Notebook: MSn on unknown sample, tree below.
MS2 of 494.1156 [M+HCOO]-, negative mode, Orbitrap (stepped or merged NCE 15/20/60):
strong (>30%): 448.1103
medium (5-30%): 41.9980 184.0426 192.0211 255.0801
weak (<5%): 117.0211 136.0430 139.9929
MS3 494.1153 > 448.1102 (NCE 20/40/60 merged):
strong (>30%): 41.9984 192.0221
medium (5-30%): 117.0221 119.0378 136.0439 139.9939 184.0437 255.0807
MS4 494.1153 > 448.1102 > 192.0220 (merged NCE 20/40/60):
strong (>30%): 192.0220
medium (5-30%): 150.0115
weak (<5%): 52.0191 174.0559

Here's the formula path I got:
C22H25ClN3O6S- -(CH2O2)-> C21H23ClN3O4S- -(C11H16N2O3S)-> C10H7ClNO-
1. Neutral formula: C21H24ClN3O4S
2. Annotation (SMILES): CCN(CC)S(=O)(=O)c1ccc(C(=O)NC2CC(=O)N(c3ccc(Cl)cc3)C2)cc1
